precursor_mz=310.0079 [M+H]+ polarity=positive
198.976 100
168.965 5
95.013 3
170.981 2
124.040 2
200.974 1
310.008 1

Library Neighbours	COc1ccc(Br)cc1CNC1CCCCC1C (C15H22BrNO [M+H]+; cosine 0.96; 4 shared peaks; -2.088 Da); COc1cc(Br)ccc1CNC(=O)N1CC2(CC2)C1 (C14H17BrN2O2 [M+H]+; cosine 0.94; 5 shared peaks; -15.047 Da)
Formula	C13H12BrNO3
Fragments	198.976 C8H8BrO+; 168.965 C7H6Br+
Name	N-[(5-bromo-2-methoxyphenyl)methyl]furan-2-carboxamide
Smiles	COc1ccc(Br)cc1CNC(=O)c1ccco1
Instrument	Bruker timsTOF Pro 2
Collision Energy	20 eV
